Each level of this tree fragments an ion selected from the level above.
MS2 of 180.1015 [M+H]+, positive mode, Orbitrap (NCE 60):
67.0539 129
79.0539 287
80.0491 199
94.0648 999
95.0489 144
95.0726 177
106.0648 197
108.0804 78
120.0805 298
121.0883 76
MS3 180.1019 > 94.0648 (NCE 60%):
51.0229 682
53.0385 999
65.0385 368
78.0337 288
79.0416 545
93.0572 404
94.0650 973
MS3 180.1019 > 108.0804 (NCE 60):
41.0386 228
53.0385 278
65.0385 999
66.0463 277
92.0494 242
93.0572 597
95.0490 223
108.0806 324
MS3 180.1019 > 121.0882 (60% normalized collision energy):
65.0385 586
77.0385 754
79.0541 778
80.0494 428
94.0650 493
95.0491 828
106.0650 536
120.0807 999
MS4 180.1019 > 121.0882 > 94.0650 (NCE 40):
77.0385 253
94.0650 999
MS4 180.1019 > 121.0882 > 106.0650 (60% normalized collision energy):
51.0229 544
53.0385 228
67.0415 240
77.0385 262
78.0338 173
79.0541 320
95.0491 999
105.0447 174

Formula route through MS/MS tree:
C10H14NO2+ -(C4H6O2)-> C6H8N+
C10H14NO2+ -(C3H4O2)-> C7H10N+
C10H14NO2+ -(C2H3O2)-> C8H11N+ -(C2H3)-> C6H8N+
C10H14NO2+ -(C2H3O2)-> C8H11N+ -(CH3)-> C7H8N+
Proposed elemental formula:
C10H13NO2
Predicted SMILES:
c1c(C(=O)O)c(C)n(C2CC2)c1C
